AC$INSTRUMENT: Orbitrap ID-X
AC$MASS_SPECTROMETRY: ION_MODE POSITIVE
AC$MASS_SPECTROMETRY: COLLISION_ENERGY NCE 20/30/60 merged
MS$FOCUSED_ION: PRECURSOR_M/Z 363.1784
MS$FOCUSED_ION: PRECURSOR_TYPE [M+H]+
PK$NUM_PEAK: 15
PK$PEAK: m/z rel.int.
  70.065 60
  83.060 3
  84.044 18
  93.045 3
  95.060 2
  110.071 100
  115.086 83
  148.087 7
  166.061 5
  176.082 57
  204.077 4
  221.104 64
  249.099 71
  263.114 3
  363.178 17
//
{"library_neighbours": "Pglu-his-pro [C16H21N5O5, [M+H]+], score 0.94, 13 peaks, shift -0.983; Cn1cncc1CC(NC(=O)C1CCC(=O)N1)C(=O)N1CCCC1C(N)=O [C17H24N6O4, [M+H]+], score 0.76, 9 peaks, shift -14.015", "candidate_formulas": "C24H26OS (+1.9 ppm), C16H22N6O4 (+2.4 ppm), C14H30ClF2N2O2P (+2.7 ppm), C10H24F2N6O6 (-3.9 ppm), C18H28F2O3S (-4.4 ppm); 32 CHNOPSFCl formulas within 5 ppm", "formula": "C16H22N6O4", "precursor_ion": "C16H23N6O4+", "fragments": "249.099 C11H13N4O3+; 221.104 C10H13N4O2+; 176.082 C9H10N3O+; 148.087 C8H10N3+; 115.086 C5H11N2O+; 110.071 C5H8N3+; 84.044 C4H6NO+; 70.065 C4H8N+", "diagnostic_ions": "110.071 = histidine immonium, 70.065 = pyrrolinium (proline/pyrrolidine immonium)", "np_class": "Amino acids and Peptides > Small peptides", "name": "protirelin", "smiles": "NC(=O)C1CCCN1C(=O)C(Cc1cnc[nH]1)NC(=O)C1CCC(=O)N1", "reported_from": "Homo sapiens"}
